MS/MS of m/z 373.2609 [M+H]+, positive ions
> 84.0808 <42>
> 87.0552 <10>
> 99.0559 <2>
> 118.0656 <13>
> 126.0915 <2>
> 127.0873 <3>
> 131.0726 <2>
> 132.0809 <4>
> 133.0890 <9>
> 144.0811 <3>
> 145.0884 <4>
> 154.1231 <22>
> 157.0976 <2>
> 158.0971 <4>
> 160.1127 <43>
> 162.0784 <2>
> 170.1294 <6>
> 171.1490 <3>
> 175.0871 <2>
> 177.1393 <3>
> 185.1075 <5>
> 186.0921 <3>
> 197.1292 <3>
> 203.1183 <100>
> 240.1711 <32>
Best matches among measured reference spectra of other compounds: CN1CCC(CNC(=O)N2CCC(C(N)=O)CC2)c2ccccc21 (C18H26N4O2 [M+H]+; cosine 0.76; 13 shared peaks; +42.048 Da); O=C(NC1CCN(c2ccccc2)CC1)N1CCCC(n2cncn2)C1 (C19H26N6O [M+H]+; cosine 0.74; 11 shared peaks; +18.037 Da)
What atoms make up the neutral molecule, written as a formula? C21H32N4O2
Major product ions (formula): 203.1183 C12H15N2O+; 160.1127 C11H14N+; 84.0808 C5H10N+
Best-matching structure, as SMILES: CC(C)C(=O)N1CCC(NC(=O)NCCN2c3ccccc3CC2C)CC1
Which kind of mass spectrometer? Bruker timsTOF Pro 2
Collision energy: 40 eV
CCS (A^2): 198.0
